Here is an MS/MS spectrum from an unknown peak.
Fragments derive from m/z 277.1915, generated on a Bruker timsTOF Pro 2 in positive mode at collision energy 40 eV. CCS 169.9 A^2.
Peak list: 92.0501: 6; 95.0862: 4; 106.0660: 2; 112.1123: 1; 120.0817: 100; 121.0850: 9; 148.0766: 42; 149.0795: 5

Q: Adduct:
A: [M+H]+
Q: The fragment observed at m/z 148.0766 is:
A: C9H10NO+
Q: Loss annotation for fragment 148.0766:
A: C7H15NO
Q: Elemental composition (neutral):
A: C16H24N2O2
Q: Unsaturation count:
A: 6
Q: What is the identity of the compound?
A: N-{[(1S,2R)-2-hydroxycyclohexyl]methyl}-4-(pyridin-2-yl)butanamide
Q: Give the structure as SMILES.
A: O=C(CCCc1ccccn1)NCC1CCCCC1O
